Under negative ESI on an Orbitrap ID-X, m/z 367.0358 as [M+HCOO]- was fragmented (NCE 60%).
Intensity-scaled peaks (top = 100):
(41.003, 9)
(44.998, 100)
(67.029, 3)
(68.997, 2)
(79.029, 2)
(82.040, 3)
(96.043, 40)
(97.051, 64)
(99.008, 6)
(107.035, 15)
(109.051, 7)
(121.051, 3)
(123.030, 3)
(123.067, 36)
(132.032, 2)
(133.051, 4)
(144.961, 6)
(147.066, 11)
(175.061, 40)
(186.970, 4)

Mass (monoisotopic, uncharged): 322.0388. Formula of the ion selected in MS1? C15H13Cl2N4O3-. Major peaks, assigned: 175.061 C8H7N4O-, 147.066 C7H7N4-, 109.051 C4H5N4-, 97.051 C3H5N4-, 96.043 C3H4N4-. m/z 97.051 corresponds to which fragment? C3H5N4-. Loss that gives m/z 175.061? C7H6Cl2O2. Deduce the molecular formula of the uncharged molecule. C14H12Cl2N4O. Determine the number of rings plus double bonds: 10. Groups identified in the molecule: aniline nitrogen; benzene ring; furan; aryl chloride. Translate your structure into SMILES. c1(NCc2ccc(-c3cc(Cl)cc(Cl)c3)o2)n[nH]c(C)n1.
